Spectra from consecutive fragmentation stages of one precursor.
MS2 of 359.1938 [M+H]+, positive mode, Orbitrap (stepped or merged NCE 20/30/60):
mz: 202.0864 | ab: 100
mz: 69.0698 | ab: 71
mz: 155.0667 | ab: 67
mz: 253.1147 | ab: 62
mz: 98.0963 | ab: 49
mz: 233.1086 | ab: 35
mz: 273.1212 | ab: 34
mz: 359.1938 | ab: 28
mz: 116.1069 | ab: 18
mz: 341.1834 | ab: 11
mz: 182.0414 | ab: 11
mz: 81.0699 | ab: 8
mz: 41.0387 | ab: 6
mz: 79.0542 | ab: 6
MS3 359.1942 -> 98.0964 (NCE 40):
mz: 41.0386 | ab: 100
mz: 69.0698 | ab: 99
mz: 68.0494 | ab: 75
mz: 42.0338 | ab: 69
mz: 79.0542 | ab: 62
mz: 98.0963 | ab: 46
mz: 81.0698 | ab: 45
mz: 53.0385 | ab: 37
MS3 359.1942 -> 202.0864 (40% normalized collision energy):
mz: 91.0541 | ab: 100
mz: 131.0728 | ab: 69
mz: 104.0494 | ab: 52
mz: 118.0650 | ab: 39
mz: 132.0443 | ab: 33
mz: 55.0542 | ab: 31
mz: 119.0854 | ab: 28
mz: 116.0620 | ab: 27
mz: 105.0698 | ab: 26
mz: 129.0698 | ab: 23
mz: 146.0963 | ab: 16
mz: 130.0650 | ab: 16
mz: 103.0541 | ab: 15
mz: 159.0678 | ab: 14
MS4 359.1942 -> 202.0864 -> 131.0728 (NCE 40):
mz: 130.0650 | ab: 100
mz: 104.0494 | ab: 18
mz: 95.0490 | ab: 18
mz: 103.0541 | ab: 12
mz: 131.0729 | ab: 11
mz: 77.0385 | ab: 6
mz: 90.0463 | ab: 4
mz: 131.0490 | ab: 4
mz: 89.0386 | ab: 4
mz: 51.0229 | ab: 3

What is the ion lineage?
C18H26F3N2O2+ -(C12H14F3NO2)-> C6H12N+
1. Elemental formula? C18H25F3N2O2
2. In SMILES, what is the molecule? CC(CCNC(=O)N1CC(C(C)(C)O)C1)c1cccc(C(F)(F)F)c1
